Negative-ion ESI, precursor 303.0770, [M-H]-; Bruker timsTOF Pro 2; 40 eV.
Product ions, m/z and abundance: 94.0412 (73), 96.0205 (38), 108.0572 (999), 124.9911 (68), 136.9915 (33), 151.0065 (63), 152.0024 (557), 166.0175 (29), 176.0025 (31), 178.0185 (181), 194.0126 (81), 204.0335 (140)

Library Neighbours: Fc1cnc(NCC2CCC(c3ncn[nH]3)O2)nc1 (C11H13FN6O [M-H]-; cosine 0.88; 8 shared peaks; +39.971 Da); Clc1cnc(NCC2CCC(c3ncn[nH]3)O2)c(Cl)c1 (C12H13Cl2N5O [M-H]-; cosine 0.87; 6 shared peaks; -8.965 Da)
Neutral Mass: 304.0839
Candidate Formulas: C13H13ClN6O (+1.1 ppm), C16H11F3N2O (+6.3 ppm), C7H15ClF2N6O3 (-6.4 ppm), C13H18ClFN2OS (+10.0 ppm); 62 CHNOPSFCl formulas within 10 ppm
Formula: C13H13ClN6O
Precursor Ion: C13H12ClN6O-
Fragments: 204.0335 C10H7ClN3-; 194.0126 C8H5ClN3O-; 178.0185 C8H5ClN3-; 152.0024 C6H3ClN3-; 108.0572 C5H6N3-
Groups: nitrile; pyridine; aryl chloride
Smiles: N#Cc1nc(NCC2CCC(c3ncn[nH]3)O2)ccc1Cl
